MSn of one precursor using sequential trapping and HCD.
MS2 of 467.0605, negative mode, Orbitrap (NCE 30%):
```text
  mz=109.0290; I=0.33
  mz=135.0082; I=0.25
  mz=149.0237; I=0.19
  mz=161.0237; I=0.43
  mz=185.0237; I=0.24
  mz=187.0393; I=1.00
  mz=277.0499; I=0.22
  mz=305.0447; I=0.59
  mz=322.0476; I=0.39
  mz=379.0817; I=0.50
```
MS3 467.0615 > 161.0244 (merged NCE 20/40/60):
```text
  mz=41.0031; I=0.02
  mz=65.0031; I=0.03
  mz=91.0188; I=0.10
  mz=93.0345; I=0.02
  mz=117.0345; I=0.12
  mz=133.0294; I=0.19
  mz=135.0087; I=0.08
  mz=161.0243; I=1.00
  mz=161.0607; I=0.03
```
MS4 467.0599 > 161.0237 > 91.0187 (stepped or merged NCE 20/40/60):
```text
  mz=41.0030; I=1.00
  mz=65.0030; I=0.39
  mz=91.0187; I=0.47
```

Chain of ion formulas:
C23H15O11- -(C14H10O8)-> C9H5O3-
Q: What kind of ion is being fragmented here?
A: [M-H]-
Q: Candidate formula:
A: C23H16O11
Q: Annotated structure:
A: O=C(O)c1cc(=O)c2c(OCC(O)COc3cccc4oc(C(=O)O)cc(=O)c34)cccc2o1
Q: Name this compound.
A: cromolyn
